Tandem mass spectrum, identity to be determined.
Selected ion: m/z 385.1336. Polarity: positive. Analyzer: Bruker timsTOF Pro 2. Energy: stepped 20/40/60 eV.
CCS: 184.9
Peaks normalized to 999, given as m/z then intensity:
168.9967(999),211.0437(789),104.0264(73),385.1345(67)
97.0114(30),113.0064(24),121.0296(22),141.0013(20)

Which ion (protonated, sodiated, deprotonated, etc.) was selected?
[M+H]+
What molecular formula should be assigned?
C19H20N4O3S
Identify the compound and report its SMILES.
CCCS(=O)(=O)c1ccccc1C(=O)Nc1cccc(-c2ncn(C)n2)c1
Compound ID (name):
N-[3-(1-methyl-1H-1,2,4-triazol-3-yl)phenyl]-2-(propane-1-sulfonyl)benzamide
